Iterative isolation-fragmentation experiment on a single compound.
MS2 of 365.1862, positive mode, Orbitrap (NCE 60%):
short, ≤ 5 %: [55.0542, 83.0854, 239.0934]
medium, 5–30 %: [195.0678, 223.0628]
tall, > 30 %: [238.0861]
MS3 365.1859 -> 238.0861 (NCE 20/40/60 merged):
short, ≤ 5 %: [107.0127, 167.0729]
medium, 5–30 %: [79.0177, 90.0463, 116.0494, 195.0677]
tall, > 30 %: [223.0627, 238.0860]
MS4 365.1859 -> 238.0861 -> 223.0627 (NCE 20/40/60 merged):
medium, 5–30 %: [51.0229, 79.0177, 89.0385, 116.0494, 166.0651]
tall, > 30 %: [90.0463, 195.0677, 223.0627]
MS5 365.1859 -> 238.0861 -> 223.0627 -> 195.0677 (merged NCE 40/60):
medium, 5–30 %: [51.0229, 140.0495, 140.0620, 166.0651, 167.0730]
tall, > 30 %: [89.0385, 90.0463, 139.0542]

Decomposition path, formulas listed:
C22H25N2O3+ -(C7H13NO)-> C15H12NO2+ -(CH3)-> C14H9NO2+ -(CO)-> C13H9NO+
State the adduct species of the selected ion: [M+H]+. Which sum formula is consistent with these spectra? C22H24N2O3. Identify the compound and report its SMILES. c12ccc(OC)cc1nc(-c1ccc(CNC(=O)C3CCCCC3)cc1)o2.
